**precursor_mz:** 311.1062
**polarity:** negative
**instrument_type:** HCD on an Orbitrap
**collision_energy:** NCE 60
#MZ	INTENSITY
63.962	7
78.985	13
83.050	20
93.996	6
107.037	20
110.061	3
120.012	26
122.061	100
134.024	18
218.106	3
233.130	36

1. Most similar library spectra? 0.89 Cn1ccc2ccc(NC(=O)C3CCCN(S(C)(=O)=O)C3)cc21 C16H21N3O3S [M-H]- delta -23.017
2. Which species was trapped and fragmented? [M-H]-
3. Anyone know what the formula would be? C14H20N2O4S
4. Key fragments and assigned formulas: 233.130 C13H17N2O2-, 122.061 C7H8NO-, 120.012 C3H6NO2S-
5. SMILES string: COc1ccccc1NC(=O)C1CCCN(S(C)(=O)=O)C1
